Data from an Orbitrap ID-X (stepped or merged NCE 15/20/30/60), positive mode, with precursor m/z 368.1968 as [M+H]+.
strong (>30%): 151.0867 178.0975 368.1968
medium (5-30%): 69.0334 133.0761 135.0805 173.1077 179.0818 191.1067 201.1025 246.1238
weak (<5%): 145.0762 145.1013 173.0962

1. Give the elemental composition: C21H25N3O3
2. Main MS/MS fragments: 246.1238 C13H16N3O2+, 201.1025 C12H13N2O+, 191.1067 C12H15O2+, 178.0975 C9H12N3O+, 173.1077 C11H13N2+, 151.0867 C8H11N2O+, 133.0761 C8H9N2+, 69.0334 C4H5O+
3. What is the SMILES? O(CCCC(=O)N1CCCc2ccc(C(N)=O)nc21)c1ccc(C)c(C)c1
